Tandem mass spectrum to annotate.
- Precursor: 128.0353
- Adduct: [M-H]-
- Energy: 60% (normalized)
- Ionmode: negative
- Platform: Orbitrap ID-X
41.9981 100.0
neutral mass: 129.0426
precursor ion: C5H6NO3-
fragments: 41.9981 CNO-
formula: C5H7NO3
rdbe: 3
smiles: O=C1CC(C(=O)O)CN1
name: 5-oxopyrrolidine-3-carboxylic acid
